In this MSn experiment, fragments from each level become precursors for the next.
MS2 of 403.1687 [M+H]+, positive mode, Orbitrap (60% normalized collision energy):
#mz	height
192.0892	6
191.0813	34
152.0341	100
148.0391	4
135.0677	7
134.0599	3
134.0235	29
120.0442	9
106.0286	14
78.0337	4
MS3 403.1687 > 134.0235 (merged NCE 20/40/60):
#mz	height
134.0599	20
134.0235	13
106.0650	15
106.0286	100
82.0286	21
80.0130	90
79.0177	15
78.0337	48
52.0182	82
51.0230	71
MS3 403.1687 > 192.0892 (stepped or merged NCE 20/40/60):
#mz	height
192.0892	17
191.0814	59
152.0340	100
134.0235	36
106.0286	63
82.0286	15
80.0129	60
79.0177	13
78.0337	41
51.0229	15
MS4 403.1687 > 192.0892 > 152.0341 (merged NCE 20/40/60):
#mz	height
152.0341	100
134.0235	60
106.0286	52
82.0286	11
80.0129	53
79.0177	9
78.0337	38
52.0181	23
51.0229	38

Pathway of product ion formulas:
C21H27N2O4S+ -(C14H23NO2S)-> C7H4NO2+
C21H27N2O4S+ -(C11H15O2S)-> C10H12N2O2+
{"formula": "C21H26N2O4S", "smiles": "Cc1c(C)c(C)c(S(=O)(=O)Nc2ccc3c(c2)C(=O)N(C)CCO3)c(C)c1C"}
